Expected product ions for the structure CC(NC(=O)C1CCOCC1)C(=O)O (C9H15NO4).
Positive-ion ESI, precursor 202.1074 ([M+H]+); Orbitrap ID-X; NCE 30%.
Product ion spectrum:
mz,intensity
85.0645,999
67.0539,356
57.0697,226
90.0547,212
44.0493,192
43.0177,119
113.0594,48
55.0540,24
